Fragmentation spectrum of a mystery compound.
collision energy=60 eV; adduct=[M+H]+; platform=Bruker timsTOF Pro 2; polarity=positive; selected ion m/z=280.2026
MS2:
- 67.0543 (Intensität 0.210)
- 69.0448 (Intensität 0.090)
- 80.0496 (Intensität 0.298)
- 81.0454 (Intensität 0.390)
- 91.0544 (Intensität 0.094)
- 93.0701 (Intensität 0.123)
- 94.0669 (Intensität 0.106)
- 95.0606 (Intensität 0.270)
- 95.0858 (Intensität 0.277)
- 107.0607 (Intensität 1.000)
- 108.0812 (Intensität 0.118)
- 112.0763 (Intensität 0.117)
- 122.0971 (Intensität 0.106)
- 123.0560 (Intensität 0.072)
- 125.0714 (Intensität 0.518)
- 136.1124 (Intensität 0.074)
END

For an [M+H]+ ion, the uncharged species has mass 280.2026 - 1.0073 = 279.1953 Da.
The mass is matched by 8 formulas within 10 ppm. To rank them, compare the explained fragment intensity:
C15H25N3O2 +2.3 ppm, 97%
C8H22FN9O +7.8 ppm, 23%
C8H25N9S -0.1 ppm, 15%
C12H26FN3O3 -1.8 ppm, 3%
C10H26ClN7 +5.4 ppm, 2%
Top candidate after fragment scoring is C15H25N3O2 at +2.3 ppm with RDBE 5.
Explaining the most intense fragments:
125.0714 C6H9N2O+, loss of C9H17NO
107.0607 C6H7N2+, loss of C9H19NO2
95.0858 C7H11+, loss of C8H15N3O2
81.0454 C4H5N2+, loss of C11H21NO2
80.0496 C5H6N+, loss of C10H20N2O2
Possible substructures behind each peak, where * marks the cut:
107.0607 *CC(*)Cn1cccn1
95.0858 *CC1(*)CCCCC1
81.0454 *Cn1cccn1
Correct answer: OC1(CN2CCOC(Cn3cccn3)C2)CCCCC1 with formula C15H25N3O2
